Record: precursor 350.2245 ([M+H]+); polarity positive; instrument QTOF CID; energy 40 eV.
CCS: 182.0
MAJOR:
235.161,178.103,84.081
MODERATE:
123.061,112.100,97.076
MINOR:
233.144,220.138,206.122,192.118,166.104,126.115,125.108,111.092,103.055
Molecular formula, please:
C19H28FN3O2
Annotation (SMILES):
CC(C(=O)N1CCOCC1)N1CCN(CCc2ccccc2F)CC1
